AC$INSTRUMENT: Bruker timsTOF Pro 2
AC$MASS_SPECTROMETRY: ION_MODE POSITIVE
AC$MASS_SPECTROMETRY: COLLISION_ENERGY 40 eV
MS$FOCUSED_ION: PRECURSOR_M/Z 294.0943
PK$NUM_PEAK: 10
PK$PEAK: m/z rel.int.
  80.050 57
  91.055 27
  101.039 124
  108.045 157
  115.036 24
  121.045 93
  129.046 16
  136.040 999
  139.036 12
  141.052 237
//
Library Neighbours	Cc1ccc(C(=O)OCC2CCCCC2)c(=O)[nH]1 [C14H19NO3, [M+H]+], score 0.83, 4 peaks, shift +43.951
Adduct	[M+H]+
Formula	C15H13F2NO3
Diagnostic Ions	91.055 = benzyl/tropylium
Groups	ester, benzene ring, pyridine, aryl fluoride
Smiles	Cc1ccc(C(=O)OCCc2cccc(F)c2F)c(=O)[nH]1
